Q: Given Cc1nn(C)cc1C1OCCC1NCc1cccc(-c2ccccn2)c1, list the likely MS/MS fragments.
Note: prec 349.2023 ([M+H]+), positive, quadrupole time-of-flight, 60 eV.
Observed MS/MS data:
Dominant, 30-100%:
167.074, 168.081
Intermediate, 5-30%:
141.070
Minor, 0-5%:
115.055, 166.066
Collision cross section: 176.7
